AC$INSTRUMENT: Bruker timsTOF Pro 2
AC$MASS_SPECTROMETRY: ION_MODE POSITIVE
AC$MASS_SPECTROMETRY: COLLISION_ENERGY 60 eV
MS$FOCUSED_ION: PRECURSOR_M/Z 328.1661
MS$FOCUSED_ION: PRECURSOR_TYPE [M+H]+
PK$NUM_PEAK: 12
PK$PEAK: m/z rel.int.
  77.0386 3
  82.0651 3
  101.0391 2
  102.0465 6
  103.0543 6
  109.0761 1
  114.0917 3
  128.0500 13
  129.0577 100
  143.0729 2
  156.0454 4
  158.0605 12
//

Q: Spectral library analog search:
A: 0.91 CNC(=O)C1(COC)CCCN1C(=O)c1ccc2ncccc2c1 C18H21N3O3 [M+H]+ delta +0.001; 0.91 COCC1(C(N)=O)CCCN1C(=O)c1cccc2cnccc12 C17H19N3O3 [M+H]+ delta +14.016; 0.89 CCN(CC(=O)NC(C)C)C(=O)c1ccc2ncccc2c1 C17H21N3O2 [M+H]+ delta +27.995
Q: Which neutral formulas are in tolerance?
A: C13H24F3N3OS (-1.2 ppm), C18H21N3O3 (+1.6 ppm), C13H19F2N7O (-9.4 ppm); 36 CHNOPSFCl formulas within 10 ppm
Q: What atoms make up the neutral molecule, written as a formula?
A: C18H21N3O3
Q: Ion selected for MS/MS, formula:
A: C18H22N3O3+
Q: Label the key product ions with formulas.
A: 158.0605 C10H8NO+, 156.0454 C10H6NO+, 129.0577 C9H7N+, 128.0500 C9H6N+, 114.0917 C6H12NO+, 77.0386 C6H5+
Q: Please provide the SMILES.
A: CNC(=O)C1(COC)CCCN1C(=O)c1cccc2cnccc12
